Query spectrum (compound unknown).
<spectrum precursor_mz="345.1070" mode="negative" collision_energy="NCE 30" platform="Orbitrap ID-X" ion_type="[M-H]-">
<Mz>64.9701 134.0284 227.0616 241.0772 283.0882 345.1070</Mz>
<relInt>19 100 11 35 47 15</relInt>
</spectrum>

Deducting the [M-H]- adduct from the precursor gives 345.1070 + 1.0073 = 346.1143 Da.
44 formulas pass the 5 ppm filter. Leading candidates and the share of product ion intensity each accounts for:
C10H23FN4O4S2 -0.6 ppm, 100%
C11H27N2O4PS2 -2.0 ppm, 100%
C12H27ClN2O3S2 -2.6 ppm, 100%
C13H22N4O3S2 +2.7 ppm, 100%
C12H24ClFN2O4S +3.9 ppm, 100%
Rather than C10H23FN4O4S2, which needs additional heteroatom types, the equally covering C13H22N4O3S2 is selected (+2.7 ppm, RDBE 5).
Which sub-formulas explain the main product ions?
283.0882 C11H15N4O3S-, loss of C2H6S
241.0772 C9H13N4O2S-, loss of C4H8OS
227.0616 C8H11N4O2S-, loss of C5H10OS
134.0284 C4H8NO2S-, loss of C9H13N3OS
64.9701 HO2S-, loss of C13H20N4OS
Substructures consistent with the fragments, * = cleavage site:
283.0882 *C(C)(O)CNc1ccc(S(=O)(=O)NCC2CC2)nn1
241.0772 *CNc1ccc(S(=O)(=O)NCC2CC2)nn1
227.0616 *Nc1ccc(S(=O)(=O)NCC2CC2)nn1
134.0284 *S(=O)(=O)NCC1CC1
Best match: CSCC(C)(O)CNc1ccc(S(=O)(=O)NCC2CC2)nn1 [C13H22N4O3S2]
